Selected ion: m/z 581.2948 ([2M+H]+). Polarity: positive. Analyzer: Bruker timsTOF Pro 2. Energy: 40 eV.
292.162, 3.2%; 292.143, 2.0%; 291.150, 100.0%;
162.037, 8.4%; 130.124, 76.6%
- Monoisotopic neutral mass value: 290.1431
- Molecular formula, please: C16H19FN2O2
- Can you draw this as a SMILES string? COCC1(C)CCN(C(=O)c2c[nH]c3cccc(F)c23)C1
